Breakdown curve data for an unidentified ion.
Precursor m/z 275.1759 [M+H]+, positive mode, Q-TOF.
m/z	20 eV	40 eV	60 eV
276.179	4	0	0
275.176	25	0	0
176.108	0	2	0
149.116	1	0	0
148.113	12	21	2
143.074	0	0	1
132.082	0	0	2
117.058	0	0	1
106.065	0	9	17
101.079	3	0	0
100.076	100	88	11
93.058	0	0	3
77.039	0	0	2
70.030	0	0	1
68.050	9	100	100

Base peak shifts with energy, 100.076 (C5H10NO+) first, then 68.050 (C4H6N+) at the top of the ramp.
What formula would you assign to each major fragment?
148.113 C10H14N+, 106.065 C7H8N+, 100.076 C5H10NO+, 68.050 C4H6N+
Give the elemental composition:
C16H22N2O2
Q: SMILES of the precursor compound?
COC1CNC(C(=O)N2CC(C)(C)c3ccccc32)C1
